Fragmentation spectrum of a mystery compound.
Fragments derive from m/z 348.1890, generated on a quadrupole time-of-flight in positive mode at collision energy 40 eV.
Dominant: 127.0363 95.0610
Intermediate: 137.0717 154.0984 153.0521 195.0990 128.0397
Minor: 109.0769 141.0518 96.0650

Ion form [M+H]+; neutral M computed as 348.1890 - 1.0073 = 347.1817.
formula_candidates=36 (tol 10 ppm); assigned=C19H23F2N3O; error=+2.3 ppm; rdbe=9
Assign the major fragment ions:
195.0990 C12H13F2+, loss of C7H11N3O
154.0984 C7H12N3O+, loss of C12H12F2
153.0521 C9H7F2+, loss of C10H17N3O
137.0717 C7H9N2O+, loss of C12H15F2N
127.0363 C7H5F2+, loss of C12H19N3O
Top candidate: N-[1-(2,4-difluorophenyl)cyclohexyl]-3-(1-methyl-1H-pyrazol-5-yl)propanamide, C19H23F2N3O, SMILES Cn1nccc1CCC(=O)NC1(c2ccc(F)cc2F)CCCCC1
